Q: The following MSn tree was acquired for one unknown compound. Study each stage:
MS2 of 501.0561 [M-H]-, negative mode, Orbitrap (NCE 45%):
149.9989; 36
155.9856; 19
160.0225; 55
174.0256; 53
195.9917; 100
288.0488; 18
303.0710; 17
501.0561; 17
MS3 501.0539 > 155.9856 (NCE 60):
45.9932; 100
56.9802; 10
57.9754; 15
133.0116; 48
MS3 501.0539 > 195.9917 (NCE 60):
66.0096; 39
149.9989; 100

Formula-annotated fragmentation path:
C24H14ClN6O3S- -(C18H11N5OS)-> C6H3ClNO2-
Deduce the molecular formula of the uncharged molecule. C24H15ClN6O3S. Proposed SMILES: O=c1c(N=Nc2ccc(Cl)c([N+](=O)[O-])c2)c(-c2ccccc2)[nH]n1-c1nc(-c2ccccc2)cs1.
